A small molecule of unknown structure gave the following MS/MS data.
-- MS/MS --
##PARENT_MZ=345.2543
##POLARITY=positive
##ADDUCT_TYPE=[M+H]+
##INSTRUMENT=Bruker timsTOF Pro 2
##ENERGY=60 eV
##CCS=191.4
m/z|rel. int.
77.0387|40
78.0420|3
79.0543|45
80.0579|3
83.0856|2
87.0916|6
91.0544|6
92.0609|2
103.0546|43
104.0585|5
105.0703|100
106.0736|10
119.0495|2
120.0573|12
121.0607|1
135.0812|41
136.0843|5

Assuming [M+H]+, what neutral mass results? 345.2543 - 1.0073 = 344.2470 Da.
Got 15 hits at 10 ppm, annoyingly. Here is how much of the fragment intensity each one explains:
C14H32N8S -0.1 ppm, 61%
C21H32N2O2 +1.9 ppm, 93%
C14H29FN8O +6.4 ppm, 77%
C17H28N8 +9.7 ppm, 74%
C26H32 -9.8 ppm, 72%
Top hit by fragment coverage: C21H32N2O2 [+1.9 ppm, RDBE 7]
Explained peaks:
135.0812 C9H11O+, loss of C12H22N2O
120.0573 C8H8O+, loss of C13H25N2O
105.0703 C8H9+, loss of C13H24N2O2
103.0546 C8H7+, loss of C13H26N2O2
91.0544 C7H7+, loss of C14H26N2O2; benzyl/tropylium
79.0543 C6H7+, loss of C15H26N2O2
77.0387 C6H5+, loss of C15H28N2O2; phenyl
Q: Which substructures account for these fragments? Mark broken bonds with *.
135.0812 *C(C)c1ccccc1OC
105.0703 *c1ccccc1C(*)C
103.0546 *c1ccccc1C(*)C
77.0387 *c1ccccc1*
Formula C21H32N2O2 - structure COc1ccccc1C(C)N1CCN(C(=O)CC(C)(C)C2CC2)CC1.
